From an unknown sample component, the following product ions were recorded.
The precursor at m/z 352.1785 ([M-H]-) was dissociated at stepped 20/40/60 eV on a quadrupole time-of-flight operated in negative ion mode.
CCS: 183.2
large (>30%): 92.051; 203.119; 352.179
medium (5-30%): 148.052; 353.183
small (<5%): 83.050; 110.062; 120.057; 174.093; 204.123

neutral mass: 353.1852
precursor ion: C19H22N5O2-
fragments: 203.119 C12H15N2O-, 174.093 C11H12NO-, 148.052 C7H6N3O-, 92.051 C6H6N-, 83.050 C5H7O-
formula: C19H23N5O2
rdbe: 11
groups: amide, benzene ring, piperidine
smiles: O=C(Nc1ccccc1)C1CCCN(C(=O)C2CCc3[nH]nnc3C2)C1
